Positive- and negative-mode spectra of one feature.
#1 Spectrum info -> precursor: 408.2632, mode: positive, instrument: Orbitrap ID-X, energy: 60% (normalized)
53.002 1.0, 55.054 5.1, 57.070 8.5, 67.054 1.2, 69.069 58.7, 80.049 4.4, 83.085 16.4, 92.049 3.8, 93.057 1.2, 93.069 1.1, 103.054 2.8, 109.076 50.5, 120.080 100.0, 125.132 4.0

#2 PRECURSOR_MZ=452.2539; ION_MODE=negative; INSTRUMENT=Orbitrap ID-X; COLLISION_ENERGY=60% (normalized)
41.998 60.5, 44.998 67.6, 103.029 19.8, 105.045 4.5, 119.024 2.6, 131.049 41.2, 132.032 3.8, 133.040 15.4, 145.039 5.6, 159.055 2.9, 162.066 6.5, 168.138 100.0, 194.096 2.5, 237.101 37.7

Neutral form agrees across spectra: 407.2559 from 408.2632 as [M+H]+, 407.2557 from 452.2539 as [M+HCOO]-.
What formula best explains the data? C25H33N3O2. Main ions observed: from the [M+H]+ precursor, 120.080 C8H10N+, 109.076 C6H9N2+, 83.085 C6H11+, 69.069 C5H9+, 57.070 C4H9+. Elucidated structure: CC(C)C1CCC(C(=O)NC(Cc2ccccc2)C(=O)NCc2cccnc2)CC1.
